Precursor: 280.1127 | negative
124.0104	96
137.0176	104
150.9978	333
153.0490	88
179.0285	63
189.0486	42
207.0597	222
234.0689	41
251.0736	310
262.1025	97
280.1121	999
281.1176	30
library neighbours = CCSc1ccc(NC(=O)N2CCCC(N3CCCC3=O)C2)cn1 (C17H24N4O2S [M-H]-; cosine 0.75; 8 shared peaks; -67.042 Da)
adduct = [M-H]-
neutral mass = 281.1198
formula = C13H19N3O2S
groups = alcohol, urea, thioether, pyridine, piperidine
smiles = N(C(=O)N1CCCC(O)C1)c1ccc(SCC)nc1
instrument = Bruker timsTOF Pro 2
collision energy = stepped 20/40/60 eV
ccs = 181.2
